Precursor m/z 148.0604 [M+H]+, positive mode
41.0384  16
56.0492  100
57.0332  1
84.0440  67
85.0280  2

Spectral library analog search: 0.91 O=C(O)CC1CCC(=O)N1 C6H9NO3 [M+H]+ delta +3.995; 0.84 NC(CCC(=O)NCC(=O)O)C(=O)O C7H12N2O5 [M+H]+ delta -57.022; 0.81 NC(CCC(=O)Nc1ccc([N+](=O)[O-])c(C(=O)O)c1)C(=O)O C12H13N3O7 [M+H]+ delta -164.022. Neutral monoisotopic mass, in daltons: 147.0532. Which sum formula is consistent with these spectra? C5H9NO4. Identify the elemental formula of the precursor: C5H10NO4+. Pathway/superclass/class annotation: Amino acids and Peptides > Small peptides. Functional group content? carboxylic acid, primary amine. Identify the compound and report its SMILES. NC(CCC(=O)O)C(=O)O. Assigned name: L-glutamic acid. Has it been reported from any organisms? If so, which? Caenorhabditis elegans, Pisum sativum, Escherichia coli and others. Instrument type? Orbitrap ID-X. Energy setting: NCE 60.
